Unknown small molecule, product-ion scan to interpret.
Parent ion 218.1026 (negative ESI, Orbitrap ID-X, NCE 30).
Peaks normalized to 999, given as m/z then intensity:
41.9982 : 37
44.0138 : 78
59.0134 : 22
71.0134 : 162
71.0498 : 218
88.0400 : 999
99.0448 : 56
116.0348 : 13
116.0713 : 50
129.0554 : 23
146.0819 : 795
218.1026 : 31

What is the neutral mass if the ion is [M-H]-? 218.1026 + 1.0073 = 219.1099 Da.
Note: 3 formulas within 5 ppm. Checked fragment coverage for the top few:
C10H18FNOS +2.6 ppm, 14%
C9H17NO5 -3.6 ppm, 100%
C5H13F4N5 -3.8 ppm, 0%
Since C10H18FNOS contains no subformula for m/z 88.0400, and C9H17NO5 yields C3H6NO2-, the latter is preferred.
Given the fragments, C9H17NO5 is the most plausible formula (-3.6 ppm; RDBE 2).
Assign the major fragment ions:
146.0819 C6H12NO3-, loss of C3H4O2
116.0713 C5H10NO2-, loss of C4H6O3
99.0448 C5H7O2-, loss of C4H9NO3
88.0400 C3H6NO2-, loss of C6H10O3
71.0498 C4H7O-, loss of C5H9NO4
71.0134 C3H3O2-, loss of C6H13NO3
44.0138 CH2NO-, loss of C8H14O4
Metabolite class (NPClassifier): Amino acids and Peptides; Small peptides; Dipeptides
The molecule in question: pantothenic acid (C9H17NO5), SMILES C(C)(C)(CO)C(O)C(=O)NCCC(=O)O.
